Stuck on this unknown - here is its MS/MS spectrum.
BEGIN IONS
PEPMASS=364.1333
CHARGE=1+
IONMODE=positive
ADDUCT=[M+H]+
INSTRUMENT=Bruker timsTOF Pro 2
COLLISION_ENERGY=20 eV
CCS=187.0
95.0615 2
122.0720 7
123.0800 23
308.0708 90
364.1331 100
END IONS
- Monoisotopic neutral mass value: 363.1253
- Annotated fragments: 308.0708 C13H14N3O4S+, 122.0720 C6H8N3+
- What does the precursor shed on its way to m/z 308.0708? C4H8
- Neutral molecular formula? C17H21N3O4S
- Top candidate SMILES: CCC(C)n1ncc(NS(=O)(=O)c2ccc(C(=O)O)cc2)c1C1CC1
- Common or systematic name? 4-{[1-(butan-2-yl)-5-cyclopropyl-1H-pyrazol-4-yl]sulfamoyl}benzoic acid
